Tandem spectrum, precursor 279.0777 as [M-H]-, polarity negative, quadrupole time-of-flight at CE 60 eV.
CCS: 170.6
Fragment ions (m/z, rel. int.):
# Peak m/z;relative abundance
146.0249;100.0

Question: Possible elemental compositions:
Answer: C16H12N2O3 (+0.7 ppm), C9H18ClN4O2P (-2.2 ppm), C11H18FO5P (-9.3 ppm); 36 CHNOPSFCl formulas within 10 ppm
Question: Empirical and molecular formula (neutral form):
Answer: C16H12N2O3
Question: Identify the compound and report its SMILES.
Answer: C(=O)(O)c1ccccc1-c1nnc(-c2cccc(C)c2)o1
Question: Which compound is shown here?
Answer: 2-[5-(3-methylphenyl)-1,3,4-oxadiazol-2-yl]benzoic acid
